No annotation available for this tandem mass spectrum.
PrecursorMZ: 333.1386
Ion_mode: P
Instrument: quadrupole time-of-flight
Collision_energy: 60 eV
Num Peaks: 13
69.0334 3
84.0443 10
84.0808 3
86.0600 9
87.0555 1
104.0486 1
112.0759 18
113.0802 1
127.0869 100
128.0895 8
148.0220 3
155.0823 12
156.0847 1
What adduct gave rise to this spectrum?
[M+H]+
Which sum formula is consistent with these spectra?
C16H20N4O2S
Proposed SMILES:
CN(CCN1C(=O)NC(C)(C)C1=O)Cc1nc2ccccc2s1
